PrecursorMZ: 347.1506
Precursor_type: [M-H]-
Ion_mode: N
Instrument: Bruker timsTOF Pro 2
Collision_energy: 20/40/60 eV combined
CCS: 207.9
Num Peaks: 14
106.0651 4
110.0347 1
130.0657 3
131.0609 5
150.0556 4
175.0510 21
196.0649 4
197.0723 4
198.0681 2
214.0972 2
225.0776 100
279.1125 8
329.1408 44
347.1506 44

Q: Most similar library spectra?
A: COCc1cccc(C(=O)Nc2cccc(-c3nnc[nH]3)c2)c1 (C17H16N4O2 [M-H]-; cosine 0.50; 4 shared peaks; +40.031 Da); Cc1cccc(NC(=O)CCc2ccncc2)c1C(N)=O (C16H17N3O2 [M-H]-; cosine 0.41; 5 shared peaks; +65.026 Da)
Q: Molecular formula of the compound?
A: C20H20N4O2
Q: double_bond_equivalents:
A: 13
Q: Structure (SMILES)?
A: Cc1cccc(NC(=O)c2cc[nH]n2)c1C(=O)NCCc1ccccc1
